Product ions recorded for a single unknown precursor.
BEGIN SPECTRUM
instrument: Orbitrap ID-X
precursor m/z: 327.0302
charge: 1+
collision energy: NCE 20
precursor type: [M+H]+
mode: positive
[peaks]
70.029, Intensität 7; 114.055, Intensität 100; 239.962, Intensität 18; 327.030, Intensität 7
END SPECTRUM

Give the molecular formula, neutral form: C14H12Cl2N2O3
Q: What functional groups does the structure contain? carbamate; benzene ring; pyridine; morpholine; aryl chloride
Elucidated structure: O=C(Oc1c(Cl)cc(Cl)c2cccnc12)N1CCOCC1
Substance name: 5,7-dichloroquinolin-8-yl morpholine-4-carboxylate
